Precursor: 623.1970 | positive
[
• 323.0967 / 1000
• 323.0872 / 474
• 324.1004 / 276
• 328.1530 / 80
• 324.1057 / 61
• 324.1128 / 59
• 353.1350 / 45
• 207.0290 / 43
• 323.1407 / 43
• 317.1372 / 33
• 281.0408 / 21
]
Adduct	[2M+Na]+
Formula	C15H16N4OS
Instrument	Bruker timsTOF Pro 2
Collision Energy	20/40/60 eV combined
Ccs	235.5
